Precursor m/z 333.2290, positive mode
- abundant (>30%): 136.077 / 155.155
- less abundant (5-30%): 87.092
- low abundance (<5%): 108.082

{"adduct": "[M+H]+", "candidate_formulas": "C11H28N10S (-0.6 ppm), C18H28N4O2 (+1.5 ppm), C11H25FN10O (+6.1 ppm), C16H27F3N4 (+8.9 ppm), C18H33FO2S (+9.6 ppm); 15 CHNOPSFCl formulas within 10 ppm", "formula": "C18H28N4O2", "fragments": "155.155 C9H19N2+; 136.077 C8H10NO+; 87.092 C4H11N2+", "smiles": "Cc1cc(C)c(CNC(=O)N2CCN(C3CCCC3)CC2)c(=O)[nH]1", "instrument": "Bruker timsTOF Pro 2", "collision_energy": "40 eV", "ccs": "185.6"}
